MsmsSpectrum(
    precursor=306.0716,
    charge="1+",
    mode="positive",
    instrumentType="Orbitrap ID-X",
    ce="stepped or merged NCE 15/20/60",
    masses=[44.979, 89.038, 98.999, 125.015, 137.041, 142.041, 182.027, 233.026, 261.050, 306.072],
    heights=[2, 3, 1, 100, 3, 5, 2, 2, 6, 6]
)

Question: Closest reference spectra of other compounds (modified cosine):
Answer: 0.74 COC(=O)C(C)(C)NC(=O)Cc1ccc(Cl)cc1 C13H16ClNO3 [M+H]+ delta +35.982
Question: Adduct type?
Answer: [M+H]+
Question: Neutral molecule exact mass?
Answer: 305.0641
Question: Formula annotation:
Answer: C16H16ClNOS
Question: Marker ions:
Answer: 125.015 = chlorobenzyl
Question: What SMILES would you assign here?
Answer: Cc1ccc(SCC(=O)NCc2ccc(Cl)cc2)cc1
